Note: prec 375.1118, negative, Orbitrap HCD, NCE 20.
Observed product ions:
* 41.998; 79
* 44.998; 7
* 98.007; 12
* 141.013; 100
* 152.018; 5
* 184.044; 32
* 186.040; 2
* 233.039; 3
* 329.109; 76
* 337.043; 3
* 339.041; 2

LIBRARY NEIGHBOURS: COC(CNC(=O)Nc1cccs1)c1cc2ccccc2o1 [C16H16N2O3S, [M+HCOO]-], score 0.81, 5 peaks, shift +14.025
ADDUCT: [M+HCOO]-
NEUTRAL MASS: 330.1150
FORMULA: C16H18N4O2S
PRECURSOR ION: C17H19N4O4S-
